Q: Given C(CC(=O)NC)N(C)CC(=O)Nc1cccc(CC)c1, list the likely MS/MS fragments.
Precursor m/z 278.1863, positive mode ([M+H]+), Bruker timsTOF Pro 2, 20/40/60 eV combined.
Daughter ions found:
Abundant (30-100%): 129.1027 [C6H13N2O+] 134.0970 [C9H12N+] 205.1342 [C12H17N2O+]
Less abundant (5-30%): 79.0544 [C6H7+] 86.0602 [C4H8NO+] 106.0654 [C7H8N+] 119.0734 [C8H9N+] 278.1869 [C15H24N3O2+]
CCS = 173.8
